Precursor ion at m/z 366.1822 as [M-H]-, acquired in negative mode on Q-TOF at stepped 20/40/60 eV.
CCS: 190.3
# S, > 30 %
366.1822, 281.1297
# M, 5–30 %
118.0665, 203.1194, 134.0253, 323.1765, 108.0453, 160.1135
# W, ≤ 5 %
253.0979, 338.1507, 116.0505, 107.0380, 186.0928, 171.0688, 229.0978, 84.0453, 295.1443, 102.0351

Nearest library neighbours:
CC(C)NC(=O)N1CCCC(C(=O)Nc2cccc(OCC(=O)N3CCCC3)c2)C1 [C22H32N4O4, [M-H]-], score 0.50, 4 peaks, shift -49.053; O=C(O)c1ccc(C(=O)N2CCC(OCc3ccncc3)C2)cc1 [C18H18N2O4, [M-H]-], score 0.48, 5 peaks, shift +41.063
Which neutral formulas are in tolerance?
C21H25N3O3 (-0.3 ppm), C14H25N9OS (-2.2 ppm), C14H22FN9O2 (+3.9 ppm), C15H30ClN3O5 (+5.7 ppm); 48 CHNOPSFCl formulas within 10 ppm
Provide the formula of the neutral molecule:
C21H25N3O3
Parent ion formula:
C21H24N3O3-
Give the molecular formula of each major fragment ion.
323.1765 C20H23N2O2-; 281.1297 C17H17N2O2-; 203.1194 C12H15N2O-; 134.0253 C7H4NO2-; 118.0665 C8H8N-
Precursor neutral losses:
CHNO (isocyanic acid) to 323.1765
Write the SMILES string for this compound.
CCOc1ccccc1NC(=O)C(c1ccccc1)N1CC(C)(C(N)=O)C1
